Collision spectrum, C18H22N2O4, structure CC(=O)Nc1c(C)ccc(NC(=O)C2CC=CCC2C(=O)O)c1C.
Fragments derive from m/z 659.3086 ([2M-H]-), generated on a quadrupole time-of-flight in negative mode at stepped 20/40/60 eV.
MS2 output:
151.040:13[C8H7O3-] 177.103:13[C10H13N2O-] 285.161:10[C17H21N2O2-] 311.141:8[C18H19N2O3-] 329.151:100[C18H21N2O4-]
Collision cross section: 239.5
